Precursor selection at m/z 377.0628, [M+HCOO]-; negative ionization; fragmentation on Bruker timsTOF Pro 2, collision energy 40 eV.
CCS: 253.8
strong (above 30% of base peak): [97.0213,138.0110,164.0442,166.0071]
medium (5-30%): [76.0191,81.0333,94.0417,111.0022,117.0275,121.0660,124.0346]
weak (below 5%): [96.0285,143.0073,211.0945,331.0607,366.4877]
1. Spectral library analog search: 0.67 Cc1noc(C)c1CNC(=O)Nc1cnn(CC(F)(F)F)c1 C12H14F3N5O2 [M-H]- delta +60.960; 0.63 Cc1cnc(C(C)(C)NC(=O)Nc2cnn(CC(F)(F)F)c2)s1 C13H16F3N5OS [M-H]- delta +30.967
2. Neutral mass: 332.0652
3. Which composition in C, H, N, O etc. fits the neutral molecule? C13H12ClF3N4O
4. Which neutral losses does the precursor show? CH2O2 (formic acid from the adduct) to 331.0607
5. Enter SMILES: O=C(NCc1ccc(Cl)cc1)Nc1cnn(CC(F)(F)F)c1
